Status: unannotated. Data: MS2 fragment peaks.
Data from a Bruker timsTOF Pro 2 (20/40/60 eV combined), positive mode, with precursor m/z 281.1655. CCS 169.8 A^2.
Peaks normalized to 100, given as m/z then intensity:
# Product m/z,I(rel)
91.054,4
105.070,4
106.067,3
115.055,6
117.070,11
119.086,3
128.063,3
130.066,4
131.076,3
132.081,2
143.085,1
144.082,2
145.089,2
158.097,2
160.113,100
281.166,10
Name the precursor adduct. [M+H]+
Precursor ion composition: C18H21N2O+
Fragmentation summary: 160.113 C11H14N+; 117.070 C9H9+; 115.055 C9H7+; 105.070 C8H9+; 91.054 C7H7+
Molecular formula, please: C18H20N2O
Groups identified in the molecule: amide, tertiary amine, benzene ring
Any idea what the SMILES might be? CC(C(=O)Nc1ccccc1)N1CCc2ccccc2C1
